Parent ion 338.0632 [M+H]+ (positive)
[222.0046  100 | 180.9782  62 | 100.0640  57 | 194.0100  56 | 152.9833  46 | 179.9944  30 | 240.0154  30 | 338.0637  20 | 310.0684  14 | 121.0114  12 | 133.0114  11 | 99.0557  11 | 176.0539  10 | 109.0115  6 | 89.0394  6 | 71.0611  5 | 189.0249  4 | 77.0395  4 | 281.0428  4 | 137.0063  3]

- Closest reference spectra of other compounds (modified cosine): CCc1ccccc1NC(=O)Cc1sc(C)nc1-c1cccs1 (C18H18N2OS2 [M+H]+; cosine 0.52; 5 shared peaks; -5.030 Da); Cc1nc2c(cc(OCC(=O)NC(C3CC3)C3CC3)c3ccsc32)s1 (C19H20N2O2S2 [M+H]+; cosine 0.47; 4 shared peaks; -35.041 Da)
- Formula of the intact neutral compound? C14H15N3O3S2
- Which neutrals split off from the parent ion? CO (carbon monoxide) to 310.0684
- Compound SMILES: s1c(C)nc(S(=O)(=O)N2CCNC(=O)C2)c1-c1ccccc1
- Which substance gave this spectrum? 4-[(2-methyl-5-phenyl-1,3-thiazol-4-yl)sulfonyl]piperazin-2-one
- Instrument: Bruker timsTOF Pro 2
- Which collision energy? 20/40/60 eV combined
- CCS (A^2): 166.6
